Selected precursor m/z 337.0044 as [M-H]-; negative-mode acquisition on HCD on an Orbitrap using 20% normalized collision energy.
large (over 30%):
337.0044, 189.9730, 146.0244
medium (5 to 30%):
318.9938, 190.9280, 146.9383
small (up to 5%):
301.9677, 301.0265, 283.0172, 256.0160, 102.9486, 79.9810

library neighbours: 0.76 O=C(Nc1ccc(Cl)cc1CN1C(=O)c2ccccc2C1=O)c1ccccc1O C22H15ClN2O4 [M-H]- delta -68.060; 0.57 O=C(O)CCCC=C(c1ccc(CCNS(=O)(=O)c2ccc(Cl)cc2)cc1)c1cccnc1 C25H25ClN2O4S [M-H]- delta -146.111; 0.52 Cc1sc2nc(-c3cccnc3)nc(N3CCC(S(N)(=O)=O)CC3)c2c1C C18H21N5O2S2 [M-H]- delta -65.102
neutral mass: 338.0128
candidate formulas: C14H4FN6O2P (-0.2 ppm), C9H12Cl2N6O2S (-0.8 ppm), C14H11ClN2O4S (-3.3 ppm); 61 CHNOPSFCl formulas within 5 ppm
formula: C14H11ClN2O4S
precursor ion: C14H10ClN2O4S-
class: Isoindolines
smiles: c1cccc2c1C(O)(c1ccc(Cl)c(S(N)(=O)=O)c1)NC2=O
name: chlorthalidone
